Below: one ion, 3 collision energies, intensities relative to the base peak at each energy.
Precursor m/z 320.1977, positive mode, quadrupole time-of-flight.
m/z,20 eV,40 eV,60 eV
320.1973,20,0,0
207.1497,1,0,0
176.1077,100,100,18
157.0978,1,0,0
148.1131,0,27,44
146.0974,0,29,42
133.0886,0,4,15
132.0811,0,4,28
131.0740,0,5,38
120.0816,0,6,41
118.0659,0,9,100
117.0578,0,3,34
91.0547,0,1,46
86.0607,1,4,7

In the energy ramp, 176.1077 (C11H14NO+) starts as the base peak and 118.0659 (C8H8N+) ends as it.
Which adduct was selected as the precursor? [M+H]+
Fragmentation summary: 176.1077 C11H14NO+, 148.1131 C10H14N+, 146.0974 C10H12N+, 133.0886 C9H11N+, 132.0811 C9H10N+, 131.0740 C9H9N+, 120.0816 C8H10N+, 118.0659 C8H8N+
Neutral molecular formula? C17H25N3O3
Structure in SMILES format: CN(Cc1ccccc1N1CCOCC1)C(=O)C1CC(O)CN1
